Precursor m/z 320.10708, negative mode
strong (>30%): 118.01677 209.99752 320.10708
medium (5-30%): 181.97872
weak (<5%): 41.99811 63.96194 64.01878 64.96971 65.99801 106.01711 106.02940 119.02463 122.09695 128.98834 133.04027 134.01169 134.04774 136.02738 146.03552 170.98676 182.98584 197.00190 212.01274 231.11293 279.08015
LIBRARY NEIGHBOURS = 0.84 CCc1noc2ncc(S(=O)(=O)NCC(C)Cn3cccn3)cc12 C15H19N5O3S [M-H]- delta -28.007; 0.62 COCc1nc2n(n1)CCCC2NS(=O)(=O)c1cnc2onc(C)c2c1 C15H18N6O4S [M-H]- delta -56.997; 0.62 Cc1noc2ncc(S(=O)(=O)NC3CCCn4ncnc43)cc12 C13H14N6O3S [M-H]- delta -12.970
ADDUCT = [M-H]-
CANDIDATE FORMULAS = C13H21FNO5P (+0.7 ppm), C15H19N3O3S (-1.1 ppm), C11H23F3NO2PS (+1.4 ppm); 28 CHNOPSFCl formulas within 5 ppm
FORMULA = C15H19N3O3S
PRECURSOR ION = C15H18N3O3S-
SMILES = Cc1noc2ncc(S(=O)(=O)NCCC3=CCCCC3)cc12
INSTRUMENT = Orbitrap ID-X
COLLISION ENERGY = stepped or merged NCE 20/45/60
